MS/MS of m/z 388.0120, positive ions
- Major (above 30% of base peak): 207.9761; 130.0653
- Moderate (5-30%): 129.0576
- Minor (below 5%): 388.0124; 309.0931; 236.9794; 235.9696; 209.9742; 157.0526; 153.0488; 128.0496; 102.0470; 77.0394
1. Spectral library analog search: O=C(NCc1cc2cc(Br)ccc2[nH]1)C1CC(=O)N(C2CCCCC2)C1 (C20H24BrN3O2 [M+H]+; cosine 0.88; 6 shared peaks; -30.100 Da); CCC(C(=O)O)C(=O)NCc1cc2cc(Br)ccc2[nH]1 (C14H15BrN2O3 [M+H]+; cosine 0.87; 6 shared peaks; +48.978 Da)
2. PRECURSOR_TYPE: [M+H]+
3. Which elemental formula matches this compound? C17H14BrN3OS
4. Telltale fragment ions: 130.0653 = indolylmethyl (quinolinium)
5. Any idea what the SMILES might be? CCc1cc(C#N)c(NC(=O)Cc2c[nH]c3cc(Br)ccc23)s1
6. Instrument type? Bruker timsTOF Pro 2
7. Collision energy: 20/40/60 eV combined
8. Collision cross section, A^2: 186.0
